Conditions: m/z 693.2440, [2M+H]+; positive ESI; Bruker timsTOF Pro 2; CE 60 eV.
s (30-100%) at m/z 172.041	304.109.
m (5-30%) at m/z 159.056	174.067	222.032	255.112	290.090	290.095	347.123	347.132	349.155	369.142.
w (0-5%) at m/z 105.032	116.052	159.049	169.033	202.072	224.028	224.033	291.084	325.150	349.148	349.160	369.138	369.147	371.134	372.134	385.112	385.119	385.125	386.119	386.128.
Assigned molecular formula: C18H14N6O2. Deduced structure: Cn1nnnc1-c1cccc(NC(=O)c2cc(-c3ccccc3)on2)c1.
